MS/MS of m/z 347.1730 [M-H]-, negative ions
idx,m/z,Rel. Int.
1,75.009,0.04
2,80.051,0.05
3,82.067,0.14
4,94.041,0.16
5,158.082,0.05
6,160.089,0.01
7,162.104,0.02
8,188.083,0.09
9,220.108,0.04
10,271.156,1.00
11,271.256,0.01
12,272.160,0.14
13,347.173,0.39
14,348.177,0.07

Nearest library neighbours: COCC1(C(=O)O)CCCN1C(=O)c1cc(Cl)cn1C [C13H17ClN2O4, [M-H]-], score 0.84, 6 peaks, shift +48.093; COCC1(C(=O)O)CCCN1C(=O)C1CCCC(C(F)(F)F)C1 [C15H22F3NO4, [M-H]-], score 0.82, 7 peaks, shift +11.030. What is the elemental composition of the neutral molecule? C17H24N4O4. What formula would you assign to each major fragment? 271.156 C15H19N4O-, 94.041 C4H4N3-, 82.067 C5H8N-. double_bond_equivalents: 8. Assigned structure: COCC1(C(=O)O)CCCN1C(=O)C1CCN(c2cnccn2)CC1. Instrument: Bruker timsTOF Pro 2. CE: 20/40/60 eV combined. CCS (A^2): 185.2.
